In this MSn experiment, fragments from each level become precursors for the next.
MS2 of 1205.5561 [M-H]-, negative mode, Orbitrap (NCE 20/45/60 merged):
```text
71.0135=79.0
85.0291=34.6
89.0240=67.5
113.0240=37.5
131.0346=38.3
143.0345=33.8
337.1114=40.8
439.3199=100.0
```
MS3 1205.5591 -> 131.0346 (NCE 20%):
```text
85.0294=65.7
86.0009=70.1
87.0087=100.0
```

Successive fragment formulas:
C57H89O27- -(C52H82O23)-> C5H7O4-
1. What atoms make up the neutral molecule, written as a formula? C57H90O27
2. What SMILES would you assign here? CC1OC(OC2C(OC(=O)C34CCC(C)(C)CC3C3=CCC5C6(C)CC(O)C(OC7OC(CO)C(O)C(O)C7OC7OCC(O)C(O)C7O)C(C)(C(=O)O)C6CCC5(C)C3(C)CC4)OCC(O)C2O)C(O)C(O)C1OC1OCC(O)C(O)C1O
